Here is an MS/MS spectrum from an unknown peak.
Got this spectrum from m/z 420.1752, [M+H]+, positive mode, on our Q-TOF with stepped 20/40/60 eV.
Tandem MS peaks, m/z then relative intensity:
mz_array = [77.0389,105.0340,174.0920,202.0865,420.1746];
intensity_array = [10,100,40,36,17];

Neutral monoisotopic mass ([M+H]+): 420.1752 - 1.0073 = 419.1679 Da
A 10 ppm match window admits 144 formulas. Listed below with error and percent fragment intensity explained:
C18H31Cl2N5S +0.5 ppm, 100%
C13H22FN9O6 +0.5 ppm, 100%
C19H20F3N7O -0.5 ppm, 100%
C17H25N9S2 +1.2 ppm, 100%
C24H25N3O2S +2.8 ppm, 100%
Coverage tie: C24H25N3O2S and C17H25N9S2. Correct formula C24H25N3O2S, mass error +2.8 ppm, RDBE 14.
Explaining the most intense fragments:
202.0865 C12H12NO2+, loss of C12H14N2S
174.0920 C11H12NO+, loss of C13H14N2OS
105.0340 C7H5O+, loss of C17H21N3OS; benzoyl
77.0389 C6H5+, loss of C18H21N3O2S; phenyl
Possible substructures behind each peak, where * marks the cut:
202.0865 *C(=O)C1CCCN1C(=O)c1ccccc1
174.0920 *C1CCCN1C(=O)c1ccccc1
105.0340 *C(=O)c1ccccc1
77.0389 *c1ccccc1
Everything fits O=C(c1ccccc1)N1CCCC1C(=O)NCCc1ccc(-c2csc(C)n2)cc1, a C24H25N3O2S molecule.
A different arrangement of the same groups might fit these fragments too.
